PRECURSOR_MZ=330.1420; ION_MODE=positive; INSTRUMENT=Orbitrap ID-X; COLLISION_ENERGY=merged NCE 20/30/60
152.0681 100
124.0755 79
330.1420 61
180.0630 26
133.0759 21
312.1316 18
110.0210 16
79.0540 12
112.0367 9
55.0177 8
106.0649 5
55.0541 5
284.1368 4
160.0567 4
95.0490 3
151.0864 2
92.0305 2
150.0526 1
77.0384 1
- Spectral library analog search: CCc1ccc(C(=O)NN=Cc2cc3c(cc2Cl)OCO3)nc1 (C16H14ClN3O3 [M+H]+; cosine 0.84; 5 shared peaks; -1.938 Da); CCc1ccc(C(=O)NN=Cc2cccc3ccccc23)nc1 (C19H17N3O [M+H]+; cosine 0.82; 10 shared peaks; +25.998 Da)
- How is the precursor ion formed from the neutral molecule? [M+H]+
- Formula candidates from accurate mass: C15H18F3N3O2 (-1.2 ppm), C11H24ClN3O6 (-1.9 ppm), C12H25ClFN3O2S (+2.2 ppm), C12H19F4N3O3 (-4.7 ppm); 25 CHNOPSFCl formulas within 5 ppm
- Formula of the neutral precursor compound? C15H18F3N3O2
- Hydrogen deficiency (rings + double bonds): 7
- Notes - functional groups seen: amide; lactam; pyridine; trifluoromethyl
- 2D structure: O=C(NC1CCCN(CC(F)(F)F)C1=O)c1cc(CC)ccn1
